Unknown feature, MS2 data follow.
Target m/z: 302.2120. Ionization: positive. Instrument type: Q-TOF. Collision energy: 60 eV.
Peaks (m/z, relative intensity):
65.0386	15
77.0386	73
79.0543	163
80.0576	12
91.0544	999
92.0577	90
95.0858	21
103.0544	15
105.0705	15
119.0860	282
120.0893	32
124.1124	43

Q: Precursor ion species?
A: [M+H]+
Q: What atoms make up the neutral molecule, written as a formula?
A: C19H27NO2
Q: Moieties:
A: amide; alcohol; benzene ring; pyrrolidine
Q: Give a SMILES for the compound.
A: CC(C)(CC(=O)N1CCC(O)C12CCCC2)c1ccccc1
Q: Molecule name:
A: 1-{4-hydroxy-1-azaspiro[4.4]nonan-1-yl}-3-methyl-3-phenylbutan-1-one
